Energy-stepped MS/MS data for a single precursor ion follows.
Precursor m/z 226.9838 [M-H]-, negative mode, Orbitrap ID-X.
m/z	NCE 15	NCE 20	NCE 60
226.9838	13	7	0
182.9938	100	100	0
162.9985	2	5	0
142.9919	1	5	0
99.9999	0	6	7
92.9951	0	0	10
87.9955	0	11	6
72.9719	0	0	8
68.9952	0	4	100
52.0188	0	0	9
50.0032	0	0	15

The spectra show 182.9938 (C5H3ClF3N2-) as the strongest signal at low energy, with 68.9952 (CF3-) taking its place at high energy.
Main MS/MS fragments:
182.9938 C5H3ClF3N2-, 68.9952 CF3-
MolecularFormula:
C6H4ClF3N2O2
Propose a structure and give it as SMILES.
Cn1nc(C(=O)O)c(Cl)c1C(F)(F)F
Known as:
4-chloro-1-methyl-5-(trifluoromethyl)-1H-pyrazole-3-carboxylic acid
